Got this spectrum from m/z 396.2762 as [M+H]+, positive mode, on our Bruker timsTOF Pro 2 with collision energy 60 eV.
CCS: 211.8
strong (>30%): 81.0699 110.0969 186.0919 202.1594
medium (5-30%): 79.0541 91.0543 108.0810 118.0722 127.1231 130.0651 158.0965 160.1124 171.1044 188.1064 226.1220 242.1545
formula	C23H33N5O
groups	amide; primary amine; benzene ring; pyrrolidine
smiles	c1(C(C)(C)C)ccc(-n2nnc(C(=O)N3CC4CCC(N)C4C3)c2CCC)cc1
